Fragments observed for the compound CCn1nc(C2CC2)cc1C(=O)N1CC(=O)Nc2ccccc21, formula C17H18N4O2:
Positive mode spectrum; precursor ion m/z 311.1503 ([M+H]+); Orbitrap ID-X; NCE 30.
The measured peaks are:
163.087 (100.0) | 153.066 (85.0) | 147.055 (71.3) | 198.022 (46.0) | 311.150 (37.4) | 175.050 (10.9) | 135.055 (8.3) | 181.097 (6.4) | 149.107 (5.3) | 114.128 (5.1) | 212.038 (4.7)
